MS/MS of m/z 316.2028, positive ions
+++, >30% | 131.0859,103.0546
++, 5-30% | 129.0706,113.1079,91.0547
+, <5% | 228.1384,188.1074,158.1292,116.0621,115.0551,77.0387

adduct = [M+H]+
neutral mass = 315.1947
formula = C18H25N3O2
smiles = NC(=O)CN1CCCN(C(=O)C2(c3ccccc3)CCC2)CC1
instrument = Bruker timsTOF Pro 2
collision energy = 40 eV
ccs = 172.5
